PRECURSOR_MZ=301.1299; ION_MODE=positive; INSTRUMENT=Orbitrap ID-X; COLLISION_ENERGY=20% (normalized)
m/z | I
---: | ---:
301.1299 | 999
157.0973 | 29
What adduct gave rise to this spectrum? [M+H]+
Which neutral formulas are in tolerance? C12H25FO3S2 (-1.0 ppm), C15H16N4O3 (+1.3 ppm), C14H21ClN2O3 (-4.8 ppm); 18 CHNOPSFCl formulas within 5 ppm
What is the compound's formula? C15H16N4O3
Functional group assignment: carbamate, pyridine, pyrrolidine, pyrimidine
SMILES: O=C1OCCN1C1CCN(c2cc(=O)n3ccccc3n2)C1
